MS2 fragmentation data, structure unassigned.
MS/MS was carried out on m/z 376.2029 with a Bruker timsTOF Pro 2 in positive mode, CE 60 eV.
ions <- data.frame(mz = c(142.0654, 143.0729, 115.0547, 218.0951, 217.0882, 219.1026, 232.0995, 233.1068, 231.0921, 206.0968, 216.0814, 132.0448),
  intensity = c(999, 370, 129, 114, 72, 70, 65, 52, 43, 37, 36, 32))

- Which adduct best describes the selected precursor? [M+H]+
- So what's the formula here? C23H25N3O2
- Output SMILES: O=C(c1cccc(NCc2cnc3ccccc3c2)c1)N1CCCC(CO)C1
